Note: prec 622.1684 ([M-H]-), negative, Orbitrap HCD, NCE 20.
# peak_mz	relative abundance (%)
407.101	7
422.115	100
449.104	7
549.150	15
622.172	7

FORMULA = C29H27F2N7O5S
FRAGMENTS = 549.150 C27H23F2N6O3S-
RDBE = 19
SMILES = CONC(=O)Nc1ccc(-c2sc3c(c2CN(C)C)c(=O)n(-c2ccc(OC)nn2)c(=O)n3Cc2c(F)cccc2F)cc1
NAME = Relugolix
